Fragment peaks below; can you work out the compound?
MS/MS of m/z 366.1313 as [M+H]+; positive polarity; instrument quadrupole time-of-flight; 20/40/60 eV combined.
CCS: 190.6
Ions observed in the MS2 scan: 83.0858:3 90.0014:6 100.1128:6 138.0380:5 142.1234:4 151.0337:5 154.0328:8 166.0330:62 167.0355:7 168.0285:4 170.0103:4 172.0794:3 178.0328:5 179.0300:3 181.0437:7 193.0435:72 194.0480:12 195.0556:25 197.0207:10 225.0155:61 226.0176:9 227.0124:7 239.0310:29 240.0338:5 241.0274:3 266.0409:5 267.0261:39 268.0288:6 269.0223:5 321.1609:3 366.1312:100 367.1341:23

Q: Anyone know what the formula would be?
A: C17H23N3O2S2
Q: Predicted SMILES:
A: Cc1sc2nc(CSCC(=O)NC3CCCCC3)[nH]c(=O)c2c1C
Q: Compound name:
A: N-cyclohexyl-2-[({5,6-dimethyl-4-oxo-3H,4H-thieno[2,3-d]pyrimidin-2-yl}methyl)sulfanyl]acetamide
